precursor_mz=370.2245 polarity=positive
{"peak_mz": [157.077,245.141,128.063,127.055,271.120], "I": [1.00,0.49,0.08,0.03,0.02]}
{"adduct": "[M+H]+", "formula": "C20H27N5O2", "fragments": "245.141 C13H17N4O+, 157.077 C10H9N2+", "groups": "amide; urea; benzene ring; pyrazole", "smiles": "O=C(CCNC(=O)NC1CCCCC1)NCc1ccc(-c2ccn[nH]2)cc1", "name": "3-[(cyclohexylcarbamoyl)amino]-N-{[4-(1H-pyrazol-5-yl)phenyl]methyl}propanamide", "instrument": "Bruker timsTOF Pro 2", "collision_energy": "20/40/60 eV combined", "ccs": "185.2"}
